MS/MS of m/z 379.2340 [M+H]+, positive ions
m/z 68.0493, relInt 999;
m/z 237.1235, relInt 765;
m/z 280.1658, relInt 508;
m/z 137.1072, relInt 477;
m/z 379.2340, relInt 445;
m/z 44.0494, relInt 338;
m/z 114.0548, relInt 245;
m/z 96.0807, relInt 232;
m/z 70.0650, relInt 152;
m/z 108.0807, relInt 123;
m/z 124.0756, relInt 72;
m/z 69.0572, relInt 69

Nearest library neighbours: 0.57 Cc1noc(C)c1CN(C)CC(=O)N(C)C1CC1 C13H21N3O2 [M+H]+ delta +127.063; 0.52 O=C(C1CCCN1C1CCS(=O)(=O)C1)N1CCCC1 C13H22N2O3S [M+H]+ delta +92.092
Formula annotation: C19H30N4O4
Assign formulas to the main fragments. 280.1658 C14H22N3O3+; 237.1235 C12H17N2O3+; 137.1072 C8H13N2+; 68.0493 C4H6N+; 44.0494 C2H6N+
Annotation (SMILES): CCC(=O)N1CC2OC(=O)N(C3CCN(CC(=O)N(C)C4CC4)CC3)C2C1
Instrument: Orbitrap ID-X, MSn scans merged into one pseudo-MS2
Which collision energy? merged NCE 20/40/45/60
